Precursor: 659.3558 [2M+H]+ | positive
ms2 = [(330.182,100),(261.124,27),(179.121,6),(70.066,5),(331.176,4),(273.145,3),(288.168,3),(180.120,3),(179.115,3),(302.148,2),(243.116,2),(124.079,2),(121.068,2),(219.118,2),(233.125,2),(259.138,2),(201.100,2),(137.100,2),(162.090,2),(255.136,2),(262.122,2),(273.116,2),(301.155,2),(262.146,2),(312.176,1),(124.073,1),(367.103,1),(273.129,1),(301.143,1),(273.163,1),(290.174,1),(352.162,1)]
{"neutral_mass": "329.1739", "formula": "C18H23N3O3", "smiles": "C1(N2CC(C(=O)Nc3ccc(C)c(NC(C)=O)c3C)CC2=O)CC1", "instrument": "Bruker timsTOF Pro 2", "collision_energy": "20/40/60 eV combined"}
